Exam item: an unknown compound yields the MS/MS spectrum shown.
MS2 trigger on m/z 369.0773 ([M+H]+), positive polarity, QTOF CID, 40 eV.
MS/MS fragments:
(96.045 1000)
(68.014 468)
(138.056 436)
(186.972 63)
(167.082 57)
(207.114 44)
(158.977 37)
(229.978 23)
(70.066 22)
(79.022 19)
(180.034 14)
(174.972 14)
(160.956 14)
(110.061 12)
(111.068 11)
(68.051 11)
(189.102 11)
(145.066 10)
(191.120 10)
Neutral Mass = 368.0694
Precursor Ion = C17H19Cl2N2O3+
Fragments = 186.972 C8H5Cl2O+, 167.082 C8H11N2O2+, 138.056 C7H8NO2+, 96.045 C5H6NO+, 68.014 C3H2NO+
Diagnostic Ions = 70.066 = pyrrolinium (proline/pyrrolidine immonium)
Formula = C17H18Cl2N2O3
Rdbe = 9
Groups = amide; benzene ring; pyrrolidine; aryl chloride
Smiles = CCc1noc(C)c1C(=O)N1CCC(Oc2ccc(Cl)c(Cl)c2)C1
